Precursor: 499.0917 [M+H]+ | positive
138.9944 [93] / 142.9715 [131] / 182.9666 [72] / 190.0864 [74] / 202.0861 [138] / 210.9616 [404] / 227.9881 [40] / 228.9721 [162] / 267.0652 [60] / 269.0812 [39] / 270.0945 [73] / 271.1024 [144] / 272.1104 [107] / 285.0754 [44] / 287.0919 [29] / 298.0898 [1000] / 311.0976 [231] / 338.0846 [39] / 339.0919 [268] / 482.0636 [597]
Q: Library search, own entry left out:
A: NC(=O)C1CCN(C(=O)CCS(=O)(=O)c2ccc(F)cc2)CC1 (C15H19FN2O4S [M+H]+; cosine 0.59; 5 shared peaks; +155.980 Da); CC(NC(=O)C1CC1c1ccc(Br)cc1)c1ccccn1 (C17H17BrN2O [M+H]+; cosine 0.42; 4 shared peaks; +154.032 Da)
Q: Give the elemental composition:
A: C25H23ClN2O3S2
Q: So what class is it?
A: Morpholines
Q: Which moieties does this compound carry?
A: lactam; aniline nitrogen; thioether; benzene ring; morpholine; thiophene; aryl chloride
Q: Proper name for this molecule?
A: GNE-140
Q: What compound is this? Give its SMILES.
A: O=C1NC(c2ccc(N3CCOCC3)cc2)(c2ccsc2)CC(O)=C1Sc1ccccc1Cl
Q: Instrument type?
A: Orbitrap ID-X
Q: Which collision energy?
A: NCE 30
